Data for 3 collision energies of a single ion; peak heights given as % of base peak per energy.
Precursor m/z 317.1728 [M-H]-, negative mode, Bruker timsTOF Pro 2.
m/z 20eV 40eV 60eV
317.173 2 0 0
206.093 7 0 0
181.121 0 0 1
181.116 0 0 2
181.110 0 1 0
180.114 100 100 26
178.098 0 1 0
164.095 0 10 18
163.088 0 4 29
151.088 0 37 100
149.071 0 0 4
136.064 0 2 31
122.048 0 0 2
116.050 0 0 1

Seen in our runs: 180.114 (C9H14N3O-) tops the low-energy scan, 151.088 (C8H11N2O-) tops the high-energy scan.
Formula: C15H22N6O2
Smiles: CCc1n[nH]c(=O)c(CNC(=O)NCc2ccnn2C)c1CC
